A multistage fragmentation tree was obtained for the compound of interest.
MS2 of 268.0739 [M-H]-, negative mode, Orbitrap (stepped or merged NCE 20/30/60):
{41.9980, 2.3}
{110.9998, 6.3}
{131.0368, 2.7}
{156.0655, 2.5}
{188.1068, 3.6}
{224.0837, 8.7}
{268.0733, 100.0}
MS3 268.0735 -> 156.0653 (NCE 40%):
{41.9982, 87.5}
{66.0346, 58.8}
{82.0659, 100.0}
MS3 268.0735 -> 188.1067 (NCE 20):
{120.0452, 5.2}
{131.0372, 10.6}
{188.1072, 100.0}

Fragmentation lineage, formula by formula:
C13H15ClNO3- -(CHClO2)-> C12H14NO-
{"formula": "C13H16ClNO3", "smiles": "CC(C)CC(NC(=O)c1ccccc1Cl)C(=O)O"}
